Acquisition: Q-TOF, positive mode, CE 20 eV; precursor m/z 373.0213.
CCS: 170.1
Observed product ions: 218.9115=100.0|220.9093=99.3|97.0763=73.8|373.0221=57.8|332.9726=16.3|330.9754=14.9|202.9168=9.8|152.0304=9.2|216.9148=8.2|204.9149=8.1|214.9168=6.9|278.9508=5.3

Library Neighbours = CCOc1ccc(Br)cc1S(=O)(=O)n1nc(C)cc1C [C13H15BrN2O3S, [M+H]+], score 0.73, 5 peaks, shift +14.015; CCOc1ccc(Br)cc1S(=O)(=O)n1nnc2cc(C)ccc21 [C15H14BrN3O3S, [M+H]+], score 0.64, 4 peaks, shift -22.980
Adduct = [M+H]+
Formula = C14H17BrN2O3S
Smiles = CCCOc1ccc(Br)cc1S(=O)(=O)n1nc(C)cc1C
